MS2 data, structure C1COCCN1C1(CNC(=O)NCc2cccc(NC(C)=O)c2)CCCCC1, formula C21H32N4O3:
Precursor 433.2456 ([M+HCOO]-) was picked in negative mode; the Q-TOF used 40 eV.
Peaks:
> 121.0752 5 [C7H9N2-],
> 147.0556 17 [C8H7N2O-],
> 163.0875 48 [C9H11N2O-],
> 189.0670 49 [C10H9N2O2-],
> 345.2305 28 [C19H29N4O2-],
> 387.2417 100 [C21H31N4O3-]
Ion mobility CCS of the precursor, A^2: 203.0
